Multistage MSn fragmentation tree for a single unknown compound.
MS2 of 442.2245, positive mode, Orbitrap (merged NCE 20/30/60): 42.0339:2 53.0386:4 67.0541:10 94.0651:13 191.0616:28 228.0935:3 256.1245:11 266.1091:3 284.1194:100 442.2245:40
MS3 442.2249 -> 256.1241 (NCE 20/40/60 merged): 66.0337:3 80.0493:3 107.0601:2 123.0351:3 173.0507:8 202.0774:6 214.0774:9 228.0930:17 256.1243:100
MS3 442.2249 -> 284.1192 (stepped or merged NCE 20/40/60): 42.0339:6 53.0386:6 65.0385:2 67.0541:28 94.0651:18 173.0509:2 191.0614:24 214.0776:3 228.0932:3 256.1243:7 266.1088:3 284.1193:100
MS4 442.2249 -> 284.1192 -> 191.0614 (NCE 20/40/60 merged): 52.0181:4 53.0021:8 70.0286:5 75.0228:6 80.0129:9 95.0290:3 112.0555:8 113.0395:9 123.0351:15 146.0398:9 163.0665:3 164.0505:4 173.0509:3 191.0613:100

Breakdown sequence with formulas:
C23H29FN5O3+ -(C8H14N2O3)-> C15H15FN3+
C23H29FN5O3+ -(C7H14N2O2)-> C16H15FN3O+
1. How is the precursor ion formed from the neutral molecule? [M+H]+
2. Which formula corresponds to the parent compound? C23H28FN5O3
3. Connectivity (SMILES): CCOC(=O)N1CCN(C(=O)C2CCCN(c3ccc(-c4ccc(F)cc4)nn3)C2)CC1
